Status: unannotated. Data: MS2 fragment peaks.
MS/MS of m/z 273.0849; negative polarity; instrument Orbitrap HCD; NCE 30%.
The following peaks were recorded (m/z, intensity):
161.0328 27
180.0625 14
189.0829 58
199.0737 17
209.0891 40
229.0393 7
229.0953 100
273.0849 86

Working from [M-H]-: M = 273.0849 + 1.0073 = 274.0922 Da.
Note: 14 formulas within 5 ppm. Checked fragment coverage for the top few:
C10H10N8O2 -1.8 ppm, 55%
C12H13F3N2O2 -2.7 ppm, 98%
C7H19FN4O2S2 -4.3 ppm, 65%
The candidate C12H13F3N2O2 wins on explained fragment intensity; error -2.7 ppm, RDBE 6.
Fragments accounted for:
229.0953 C11H12F3N2-, loss of carbon dioxide (CO2)
209.0891 C11H11F2N2-, loss of CHFO2
189.0829 C11H10FN2-, loss of CH2F2O2
180.0625 C10H8F2N-, loss of C2H4FNO2
161.0328 C6H4F3N2-, loss of C6H8O2
Putative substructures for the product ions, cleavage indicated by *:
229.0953 *C1CCN(c2ccc(C(F)(F)F)cn2)CC1
161.0328 *N(*)c1ccc(C(F)(F)F)cn1
Note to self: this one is O=C(O)C1CCN(c2ccc(C(F)(F)F)cn2)CC1, C12H13F3N2O2.
